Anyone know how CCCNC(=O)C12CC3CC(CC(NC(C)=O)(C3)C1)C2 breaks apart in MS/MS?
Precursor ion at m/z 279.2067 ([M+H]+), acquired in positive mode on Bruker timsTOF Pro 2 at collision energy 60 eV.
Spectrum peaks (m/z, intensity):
m/z: 91.0550 105.0703 77.0388 79.0546 93.0703 133.1020 94.0672 107.0863 105.0343 178.1232 164.1077 135.1173
rel. int.: 999 923 825 669 668 447 431 362 295 212 211 159
CCS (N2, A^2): 168.8
